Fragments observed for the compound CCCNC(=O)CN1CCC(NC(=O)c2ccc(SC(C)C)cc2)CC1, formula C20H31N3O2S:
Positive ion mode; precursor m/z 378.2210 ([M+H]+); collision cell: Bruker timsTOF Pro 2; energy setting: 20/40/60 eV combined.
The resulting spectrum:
<mass_to_charge>96.0811 109.0113 137.0065 179.0535 183.1503 248.1116 291.1539 378.2216</mass_to_charge>
<h>5 16 73 73 5 3 13 100</h>
<assignment>"C6H10N+" "C6H5S+" "C7H5OS+" "C10H11OS+" "C10H19N2O+" "C14H18NOS+" "C16H23N2OS+" "C20H32N3O2S+"</assignment>
